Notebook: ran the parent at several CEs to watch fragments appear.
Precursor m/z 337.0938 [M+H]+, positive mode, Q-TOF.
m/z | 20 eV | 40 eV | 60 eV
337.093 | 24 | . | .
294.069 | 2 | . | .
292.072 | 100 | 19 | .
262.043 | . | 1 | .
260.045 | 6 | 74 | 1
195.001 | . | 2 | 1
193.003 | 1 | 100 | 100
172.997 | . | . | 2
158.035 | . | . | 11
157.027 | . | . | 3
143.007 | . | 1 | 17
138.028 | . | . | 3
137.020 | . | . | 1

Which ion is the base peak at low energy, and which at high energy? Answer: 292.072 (C13H14ClF3NO+) and 193.003 (C8H5ClF3+), respectively.
Fragments: 292.072 C13H14ClF3NO+; 260.045 C12H10ClF3N+; 193.003 C8H5ClF3+
Formula: C14H16ClF3N2O2
Smiles: COC1CC(C(N)=O)N(Cc2cc(Cl)cc(C(F)(F)F)c2)C1
